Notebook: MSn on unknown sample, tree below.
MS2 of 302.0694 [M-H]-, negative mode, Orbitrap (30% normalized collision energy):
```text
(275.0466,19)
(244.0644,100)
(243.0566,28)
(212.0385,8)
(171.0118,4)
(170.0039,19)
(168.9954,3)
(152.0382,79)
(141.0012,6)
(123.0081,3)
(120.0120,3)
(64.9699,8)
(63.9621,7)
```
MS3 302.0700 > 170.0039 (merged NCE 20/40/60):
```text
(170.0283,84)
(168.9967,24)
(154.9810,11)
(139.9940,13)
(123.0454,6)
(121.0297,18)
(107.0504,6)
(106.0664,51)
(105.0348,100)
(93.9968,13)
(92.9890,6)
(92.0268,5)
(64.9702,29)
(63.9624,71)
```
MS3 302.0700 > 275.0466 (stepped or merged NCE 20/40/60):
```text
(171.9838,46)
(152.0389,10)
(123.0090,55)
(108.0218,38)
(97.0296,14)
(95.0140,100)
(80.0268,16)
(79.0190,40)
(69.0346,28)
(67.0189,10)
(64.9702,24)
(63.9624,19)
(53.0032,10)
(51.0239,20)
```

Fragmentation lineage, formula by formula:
C12H16NO6S- -(C5H10NO3)-> C7H6O3S-
C12H16NO6S- -(C2H3)-> C10H13NO6S-
- From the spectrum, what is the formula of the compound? C12H17NO6S
- Report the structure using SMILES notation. COc1cc(C(=O)O)ccc1S(=O)(=O)N(C)CCOC
